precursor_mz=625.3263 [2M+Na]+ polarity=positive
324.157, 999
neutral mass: 301.1678
formula: C18H23NO3
precursor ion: C36H46N2NaO6+
fragments: 324.157 C18H23NNaO3+
instrument: Bruker timsTOF Pro 2
collision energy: 20 eV
ccs: 262.8
